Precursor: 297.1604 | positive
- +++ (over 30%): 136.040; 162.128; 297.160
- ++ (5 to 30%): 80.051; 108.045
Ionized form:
[M+H]+
Formula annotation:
C18H20N2O2
Best-matching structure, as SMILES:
Cc1ccc(C(=O)N2CCC(c3ccccc3)CC2)c(=O)[nH]1
Instrument:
Bruker timsTOF Pro 2
Collision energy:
stepped 20/40/60 eV
CCS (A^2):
174.5
